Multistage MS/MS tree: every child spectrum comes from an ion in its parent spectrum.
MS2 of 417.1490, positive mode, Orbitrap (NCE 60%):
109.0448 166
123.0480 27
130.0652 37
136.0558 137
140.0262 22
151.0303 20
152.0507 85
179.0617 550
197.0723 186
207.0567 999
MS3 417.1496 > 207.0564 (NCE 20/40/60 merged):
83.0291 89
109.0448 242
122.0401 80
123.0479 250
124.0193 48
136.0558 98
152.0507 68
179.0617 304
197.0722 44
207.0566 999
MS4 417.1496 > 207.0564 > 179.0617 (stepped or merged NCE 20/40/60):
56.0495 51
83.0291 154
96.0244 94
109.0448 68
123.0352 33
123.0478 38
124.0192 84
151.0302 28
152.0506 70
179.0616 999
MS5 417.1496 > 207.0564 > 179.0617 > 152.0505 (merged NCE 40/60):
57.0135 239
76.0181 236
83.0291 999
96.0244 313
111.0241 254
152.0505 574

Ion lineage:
C21H23ClFN4O2+ -(C11H15ClN2)-> C10H8FN2O2+ -(CO)-> C9H8FN2O+ -(CHN)-> C8H7FNO+
Q: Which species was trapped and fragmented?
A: [M+H]+
Q: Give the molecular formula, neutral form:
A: C21H22ClFN4O2
Q: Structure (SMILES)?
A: O=C(c1cc(N2CCNC2=O)ccc1F)N1CCCN(c2ccccc2Cl)CC1
